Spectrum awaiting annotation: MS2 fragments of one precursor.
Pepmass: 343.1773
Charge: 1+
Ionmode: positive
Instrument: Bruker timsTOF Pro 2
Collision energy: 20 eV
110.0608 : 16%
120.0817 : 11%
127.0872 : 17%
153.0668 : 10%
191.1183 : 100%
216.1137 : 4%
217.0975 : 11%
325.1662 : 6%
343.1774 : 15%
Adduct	[M+H]+
Formula	C18H22N4O3
Smiles	Cc1nc(CNC(=O)NC2CC(C)N(c3ccccc3)C2=O)oc1C
